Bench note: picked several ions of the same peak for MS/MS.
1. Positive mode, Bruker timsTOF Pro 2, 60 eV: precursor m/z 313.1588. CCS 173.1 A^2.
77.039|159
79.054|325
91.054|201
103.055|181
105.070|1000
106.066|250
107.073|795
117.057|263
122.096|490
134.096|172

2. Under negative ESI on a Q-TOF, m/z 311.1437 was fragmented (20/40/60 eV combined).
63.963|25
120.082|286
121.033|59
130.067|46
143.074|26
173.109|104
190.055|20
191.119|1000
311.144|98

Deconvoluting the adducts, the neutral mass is 312.1515 from 313.1588 as [M+H]+, 312.1510 from 311.1437 as [M-H]-.
formula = C15H24N2O3S
fragments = from the [M-H]- precursor, 191.119 C11H15N2O-; 173.109 C11H13N2-; 130.067 C9H8N-; 121.033 C4H9O2S-; 120.082 C8H10N-
smiles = c1ccc(C)c(NC(=O)CN(C)S(=O)(=O)CCCC)c1C
